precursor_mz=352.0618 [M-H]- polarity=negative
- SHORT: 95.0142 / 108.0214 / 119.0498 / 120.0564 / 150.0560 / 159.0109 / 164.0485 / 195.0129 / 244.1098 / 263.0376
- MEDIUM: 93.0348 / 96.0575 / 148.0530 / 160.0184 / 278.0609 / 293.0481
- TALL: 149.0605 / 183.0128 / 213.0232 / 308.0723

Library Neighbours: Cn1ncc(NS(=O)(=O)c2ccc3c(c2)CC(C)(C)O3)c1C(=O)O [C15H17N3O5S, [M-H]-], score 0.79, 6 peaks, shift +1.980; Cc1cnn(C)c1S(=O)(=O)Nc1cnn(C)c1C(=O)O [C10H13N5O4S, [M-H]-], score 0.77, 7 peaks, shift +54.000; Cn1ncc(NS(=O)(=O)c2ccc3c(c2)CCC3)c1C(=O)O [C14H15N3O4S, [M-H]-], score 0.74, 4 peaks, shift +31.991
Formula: C14H15N3O6S
Precursor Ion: C14H14N3O6S-
Smiles: O=S(=O)(Nc1cnn(C)c1C(=O)O)c1ccc2c(c1)OCCCO2
Instrument: Bruker timsTOF Pro 2
Collision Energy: 40 eV
Ccs: 165.7
